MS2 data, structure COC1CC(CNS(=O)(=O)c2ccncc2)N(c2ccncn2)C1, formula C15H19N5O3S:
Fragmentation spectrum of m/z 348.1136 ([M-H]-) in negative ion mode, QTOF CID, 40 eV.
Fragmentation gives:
(141.997,999)  (157.008,793)  (93.046,417)  (146.072,385)  (316.088,280)  (94.031,277)  (92.051,136)  (94.041,135)
CCS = 186.6
